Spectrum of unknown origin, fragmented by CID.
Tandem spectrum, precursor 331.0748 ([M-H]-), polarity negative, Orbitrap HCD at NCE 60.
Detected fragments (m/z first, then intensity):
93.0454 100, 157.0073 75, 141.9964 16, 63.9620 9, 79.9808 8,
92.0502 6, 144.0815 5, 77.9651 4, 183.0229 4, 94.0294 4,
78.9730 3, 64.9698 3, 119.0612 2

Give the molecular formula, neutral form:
C16H16N2O4S
Annotated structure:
O=C(O)c1ncccc1S(=O)(=O)NC1CCc2ccccc2C1
